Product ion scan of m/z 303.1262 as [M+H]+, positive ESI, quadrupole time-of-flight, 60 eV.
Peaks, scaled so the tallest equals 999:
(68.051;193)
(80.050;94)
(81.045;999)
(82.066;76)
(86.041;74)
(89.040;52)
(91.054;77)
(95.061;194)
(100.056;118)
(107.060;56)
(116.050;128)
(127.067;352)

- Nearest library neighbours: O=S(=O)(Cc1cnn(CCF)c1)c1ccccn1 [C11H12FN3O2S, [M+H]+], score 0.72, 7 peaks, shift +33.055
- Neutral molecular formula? C15H15FN4O2
- Structure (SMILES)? Cc1ccccc1-c1noc(=O)n1Cc1cnn(CCF)c1
- What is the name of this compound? 4-{[1-(2-fluoroethyl)-1H-pyrazol-4-yl]methyl}-3-(2-methylphenyl)-4,5-dihydro-1,2,4-oxadiazol-5-one
